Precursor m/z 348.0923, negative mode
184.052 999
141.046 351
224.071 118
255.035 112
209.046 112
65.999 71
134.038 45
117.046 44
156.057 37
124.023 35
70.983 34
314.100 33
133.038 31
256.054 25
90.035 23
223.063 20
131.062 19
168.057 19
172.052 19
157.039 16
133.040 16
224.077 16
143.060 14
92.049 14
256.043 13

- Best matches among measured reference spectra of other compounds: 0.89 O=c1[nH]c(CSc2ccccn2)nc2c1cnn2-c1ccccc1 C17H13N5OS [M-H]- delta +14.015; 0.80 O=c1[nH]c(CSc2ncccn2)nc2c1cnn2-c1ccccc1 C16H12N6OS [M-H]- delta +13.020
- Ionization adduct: [M-H]-
- Candidate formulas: C18H15N5OS (-0.4 ppm), C18H21ClNO2P (-0.8 ppm), C13H19NO10 (-3.8 ppm), C13H10F3N9 (-4.4 ppm), C11H24ClNO7S (+9.7 ppm); 81 CHNOPSFCl formulas within 10 ppm
- Which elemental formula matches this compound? C18H15N5OS
- What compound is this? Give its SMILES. Cc1ccc(SCc2nc3c(cnn3-c3ccccc3)c(=O)[nH]2)nc1
- Instrument: Bruker timsTOF Pro 2
- Which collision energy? 60 eV
- CCS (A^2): 185.2
